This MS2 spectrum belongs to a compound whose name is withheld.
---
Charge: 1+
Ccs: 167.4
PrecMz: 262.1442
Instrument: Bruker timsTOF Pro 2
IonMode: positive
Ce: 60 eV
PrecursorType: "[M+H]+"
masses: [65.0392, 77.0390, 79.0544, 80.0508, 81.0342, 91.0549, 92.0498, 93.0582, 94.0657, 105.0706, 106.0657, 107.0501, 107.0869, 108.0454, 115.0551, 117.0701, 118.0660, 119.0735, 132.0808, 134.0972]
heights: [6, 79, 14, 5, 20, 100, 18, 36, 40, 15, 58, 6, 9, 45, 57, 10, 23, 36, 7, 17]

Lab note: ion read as [M+H]+, so M = 262.1442 - 1.0073 = 261.1369 Da.
Candidates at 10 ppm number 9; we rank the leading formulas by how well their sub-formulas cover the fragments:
C15H19NO3 +1.6 ppm, 100%
C8H16FN7O2 +7.6 ppm, 96%
C13H16FN5 -7.9 ppm, 88%
C9H20N5O2P +5.6 ppm, 84%
With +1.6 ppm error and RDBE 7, C15H19NO3 fits the fragments better than the alternatives.
Working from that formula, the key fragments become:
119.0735 C8H9N+, loss of C7H11O3
118.0660 C8H8N+, loss of C7H12O3
115.0551 C9H7+, loss of C6H13NO3
106.0657 C7H8N+, loss of C8H12O3
94.0657 C6H8N+, loss of C9H12O3
93.0582 C6H7N+, loss of C9H13O3
77.0390 C6H5+, loss of C9H15NO3; phenyl
Observed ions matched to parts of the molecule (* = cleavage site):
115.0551 *c1ccc(C(*)(C)C)cc1
94.0657 *Nc1ccc(*)cc1
93.0582 *Nc1ccc(*)cc1
77.0390 *c1ccc(*)cc1
Identified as C(=O)(O)C(C)(C)c1ccc(NC(=O)CCC=C)cc1 (molecular formula C15H19NO3).
